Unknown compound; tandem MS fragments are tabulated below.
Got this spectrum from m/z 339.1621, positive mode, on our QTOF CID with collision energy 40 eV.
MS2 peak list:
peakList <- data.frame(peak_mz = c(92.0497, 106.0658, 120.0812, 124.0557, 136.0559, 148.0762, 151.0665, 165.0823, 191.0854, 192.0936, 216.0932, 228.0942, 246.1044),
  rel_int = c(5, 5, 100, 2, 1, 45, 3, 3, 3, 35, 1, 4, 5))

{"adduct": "[M+H]+", "formula": "C19H19FN4O", "smiles": "c1(CCCC(=O)Nc2c(-c3ccc(F)cc3)ncn2C)ccccn1"}
